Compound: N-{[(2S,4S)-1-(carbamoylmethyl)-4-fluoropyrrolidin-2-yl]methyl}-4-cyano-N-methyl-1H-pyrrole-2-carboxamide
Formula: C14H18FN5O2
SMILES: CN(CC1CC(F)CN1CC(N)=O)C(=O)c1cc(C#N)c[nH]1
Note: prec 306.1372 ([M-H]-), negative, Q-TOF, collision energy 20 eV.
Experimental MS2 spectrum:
- high: 286.1311 [C14H16N5O2-], 306.1373 [C14H17FN5O2-]
- mid: 148.0519 [C7H6N3O-], 241.1098 [C13H13N4O-], 243.1249 [C13H15N4O-]
- low: 161.0594
Ion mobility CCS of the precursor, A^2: 168.4
